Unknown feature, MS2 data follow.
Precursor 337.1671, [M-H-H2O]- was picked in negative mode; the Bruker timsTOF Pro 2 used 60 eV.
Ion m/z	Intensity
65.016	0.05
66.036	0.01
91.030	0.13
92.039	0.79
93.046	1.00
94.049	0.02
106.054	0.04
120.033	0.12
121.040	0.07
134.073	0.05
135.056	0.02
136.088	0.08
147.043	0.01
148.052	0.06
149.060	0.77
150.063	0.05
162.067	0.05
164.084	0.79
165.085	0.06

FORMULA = C19H24N4O3
SMILES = CN1CCCC(CNC(=O)c2cccc3c2OCO3)C1c1ccnn1C
